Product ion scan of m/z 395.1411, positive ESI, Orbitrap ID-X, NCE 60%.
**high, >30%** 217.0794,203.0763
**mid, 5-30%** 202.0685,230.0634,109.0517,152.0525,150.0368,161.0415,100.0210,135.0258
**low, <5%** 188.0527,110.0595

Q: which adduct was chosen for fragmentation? [M+H]+. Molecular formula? C22H22N2O3S. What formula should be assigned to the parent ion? C22H23N2O3S+. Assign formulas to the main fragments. 217.0794 C12H13N2S+; 203.0763 C12H13NS+; 202.0685 C12H12NS+. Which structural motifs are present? amide; ketone; benzene ring; thiazole. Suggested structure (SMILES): O=C(COc1ccc(C(C)=O)cc1)NCc1sc(-c2ccccc2C)nc1C.
